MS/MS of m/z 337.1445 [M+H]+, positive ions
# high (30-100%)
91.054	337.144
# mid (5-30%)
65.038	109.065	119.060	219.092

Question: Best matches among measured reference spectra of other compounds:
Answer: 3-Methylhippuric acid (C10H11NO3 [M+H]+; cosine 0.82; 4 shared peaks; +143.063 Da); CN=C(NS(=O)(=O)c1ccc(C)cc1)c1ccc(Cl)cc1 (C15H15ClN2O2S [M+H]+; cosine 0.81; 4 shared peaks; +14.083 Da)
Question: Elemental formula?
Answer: C22H16N4
Question: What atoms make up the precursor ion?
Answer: C22H17N4+
Question: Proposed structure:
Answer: Cc1ccc(-c2nnc(-n3cnc4ccccc43)c3ccccc23)cc1
Question: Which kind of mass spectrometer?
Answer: Orbitrap ID-X
Question: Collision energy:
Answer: NCE 20/60 merged
